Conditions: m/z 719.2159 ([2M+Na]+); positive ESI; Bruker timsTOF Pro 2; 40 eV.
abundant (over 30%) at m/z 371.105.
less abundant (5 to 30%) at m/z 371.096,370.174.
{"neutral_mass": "348.1144", "formula": "C17H20N2O4S"}
